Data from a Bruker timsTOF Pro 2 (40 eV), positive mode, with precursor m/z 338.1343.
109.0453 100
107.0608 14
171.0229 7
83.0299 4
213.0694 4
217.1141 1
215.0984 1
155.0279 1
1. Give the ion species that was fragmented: [M+H]+
2. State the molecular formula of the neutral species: C16H20FN3O2S
3. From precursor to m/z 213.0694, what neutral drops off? C7H8FN
4. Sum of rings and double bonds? 8
5. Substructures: sulfone, tertiary amine, benzene ring, pyrazole, aryl fluoride
6. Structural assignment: Cn1cc(C2CS(=O)(=O)CCCN2Cc2ccccc2F)cn1
